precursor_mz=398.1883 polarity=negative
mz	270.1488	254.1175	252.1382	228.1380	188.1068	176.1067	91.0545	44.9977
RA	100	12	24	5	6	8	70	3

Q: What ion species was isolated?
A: [M+Cl]-
Q: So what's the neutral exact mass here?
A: 363.2198
Q: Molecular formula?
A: C24H29NO2
Q: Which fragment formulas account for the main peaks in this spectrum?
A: 270.1488 C17H20NO2-, 254.1175 C16H16NO2-, 252.1382 C17H18NO-, 228.1380 C15H18NO-, 188.1068 C12H14NO-, 176.1067 C11H14NO-, 91.0545 C7H7-
Q: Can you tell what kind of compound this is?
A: Quinolines and derivatives / Benzoquinolines
Q: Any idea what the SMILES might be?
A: c1ccccc1CC1C2=C(CC(C)(C)CC2=O)NC2=C1C(=O)CC(C)(C)C2
Q: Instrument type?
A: Orbitrap ID-X
Q: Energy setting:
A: 60% (normalized)
